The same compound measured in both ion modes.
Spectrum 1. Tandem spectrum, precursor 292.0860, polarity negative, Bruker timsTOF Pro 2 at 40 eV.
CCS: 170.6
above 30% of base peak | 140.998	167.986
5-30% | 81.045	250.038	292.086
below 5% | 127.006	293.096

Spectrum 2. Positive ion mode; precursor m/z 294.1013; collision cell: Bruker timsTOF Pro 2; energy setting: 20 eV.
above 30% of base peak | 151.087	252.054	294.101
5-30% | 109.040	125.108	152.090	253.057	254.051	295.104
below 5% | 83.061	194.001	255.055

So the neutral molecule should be 293.0933 from 292.0860 as [M-H]-, 293.0940 from 294.1013 as [M+H]+.
Best-fit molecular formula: C14H16ClN3O2. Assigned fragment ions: from the [M-H]- precursor, 250.038 C11H9ClN3O2-, 167.986 C7H3ClNO2-, 81.045 C4H5N2-. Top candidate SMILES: Cc1c(C(=O)Nc2ccc(O)c(Cl)c2)cnn1C(C)C.
